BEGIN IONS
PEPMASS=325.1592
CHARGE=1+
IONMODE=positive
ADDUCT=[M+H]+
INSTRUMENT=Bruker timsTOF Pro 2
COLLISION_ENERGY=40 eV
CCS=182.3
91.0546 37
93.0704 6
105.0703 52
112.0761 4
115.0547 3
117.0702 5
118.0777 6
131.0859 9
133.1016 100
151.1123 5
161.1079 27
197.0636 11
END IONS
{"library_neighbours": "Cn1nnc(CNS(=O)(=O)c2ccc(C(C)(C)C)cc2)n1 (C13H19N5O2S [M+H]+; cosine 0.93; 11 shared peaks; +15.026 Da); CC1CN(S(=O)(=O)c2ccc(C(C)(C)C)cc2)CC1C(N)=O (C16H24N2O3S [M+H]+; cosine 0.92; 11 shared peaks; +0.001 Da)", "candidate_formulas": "C11H19F3N6O2 (-0.7 ppm), C16H24N2O3S (+3.6 ppm), C14H21FN6S (-4.1 ppm), C11H25ClN6OS (+6.2 ppm), C13H26ClFN4S (-9.7 ppm); 39 CHNOPSFCl formulas within 10 ppm", "formula": "C16H24N2O3S", "fragments": "197.0636 C10H13O2S+, 133.1016 C10H13+, 131.0859 C10H11+, 118.0777 C9H10+, 117.0702 C9H9+, 115.0547 C9H7+, 112.0761 C6H10NO+", "rdbe": "6", "smiles": "CC(C)(C)c1ccc(S(=O)(=O)NC2CCNC(=O)CC2)cc1"}
